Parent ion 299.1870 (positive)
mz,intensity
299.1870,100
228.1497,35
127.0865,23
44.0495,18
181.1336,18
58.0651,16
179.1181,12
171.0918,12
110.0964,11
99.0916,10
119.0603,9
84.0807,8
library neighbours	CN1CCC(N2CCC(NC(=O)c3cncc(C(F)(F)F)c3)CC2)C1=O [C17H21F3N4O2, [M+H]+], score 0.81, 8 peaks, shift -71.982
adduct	[M+H]+
formula	C17H22N4O
diagnostic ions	84.0807 = tetrahydropyridinium (piperidine type)
groups	lactam; tertiary amine; pyridine; piperidine
smiles	CN1CCC(N2CCC(c3c[nH]c4ncccc34)CC2)C1=O
instrument	Orbitrap ID-X
collision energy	merged NCE 20/30/45/60
